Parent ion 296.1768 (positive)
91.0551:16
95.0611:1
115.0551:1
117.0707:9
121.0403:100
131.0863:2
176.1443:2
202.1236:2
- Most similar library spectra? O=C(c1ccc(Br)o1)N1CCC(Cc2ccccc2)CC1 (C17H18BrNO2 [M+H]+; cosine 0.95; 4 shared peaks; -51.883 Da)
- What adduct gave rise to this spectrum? [M+H]+
- Which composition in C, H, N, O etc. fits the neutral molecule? C18H21N3O
- The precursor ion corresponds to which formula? C18H22N3O+
- Main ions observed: 121.0403 C6H5N2O+; 117.0707 C9H9+; 91.0551 C7H7+
- Do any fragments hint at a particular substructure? 91.0551 = benzyl/tropylium
- Number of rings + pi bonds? 10
- Please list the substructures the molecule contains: urea, benzene ring, pyridine
- What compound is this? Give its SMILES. O=C(Nc1cccnc1)N1CCCCCC1c1ccccc1
- Instrument: Bruker timsTOF Pro 2
- Collision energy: 40 eV
